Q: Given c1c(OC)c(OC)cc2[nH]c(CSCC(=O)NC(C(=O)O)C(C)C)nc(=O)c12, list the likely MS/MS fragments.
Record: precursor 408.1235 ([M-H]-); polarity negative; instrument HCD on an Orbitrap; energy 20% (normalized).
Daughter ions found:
41.9979 (5), 72.9746 (4), 116.0707 (14), 144.0477 (100), 158.0810 (18), 188.0372 (11), 219.0760 (3), 249.0320 (5), 291.0425 (26), 330.1437 (10), 374.1335 (5), 408.1214 (6)
